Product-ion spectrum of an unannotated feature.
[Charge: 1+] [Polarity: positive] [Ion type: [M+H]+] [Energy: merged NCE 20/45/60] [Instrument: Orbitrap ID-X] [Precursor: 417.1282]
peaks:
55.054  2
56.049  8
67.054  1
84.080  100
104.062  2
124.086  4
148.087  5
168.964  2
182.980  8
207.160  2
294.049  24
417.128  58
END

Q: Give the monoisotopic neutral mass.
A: 416.1212
Q: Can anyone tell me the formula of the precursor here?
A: C20H26BrN4O+
Q: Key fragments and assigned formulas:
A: 294.049 C14H17BrNO+, 182.980 C8H8Br+, 148.087 C8H10N3+, 84.080 C5H10N+, 56.049 C3H6N+
Q: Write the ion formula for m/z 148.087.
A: C8H10N3+
Q: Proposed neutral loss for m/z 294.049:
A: C6H9N3
Q: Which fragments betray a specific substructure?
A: 84.080 = tetrahydropyridinium (piperidine type)
Q: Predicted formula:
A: C20H25BrN4O
Q: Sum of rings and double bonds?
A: 10
Q: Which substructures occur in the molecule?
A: amide, aniline nitrogen, benzene ring, piperidine, pyrimidine, aryl bromide
Q: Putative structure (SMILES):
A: Cc1cnc(N(C)C2CCCN(C(=O)CCc3ccccc3Br)C2)nc1
